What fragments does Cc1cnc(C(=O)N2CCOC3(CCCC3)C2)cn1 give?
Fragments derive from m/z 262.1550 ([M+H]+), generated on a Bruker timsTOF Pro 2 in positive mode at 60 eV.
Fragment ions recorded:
[93.045:100]
[79.055:41]
[66.034:38]
[77.039:26]
[81.070:26]
[120.056:23]
[110.098:5]
[95.060:3]
[121.040:2]
CCS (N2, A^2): 158.9
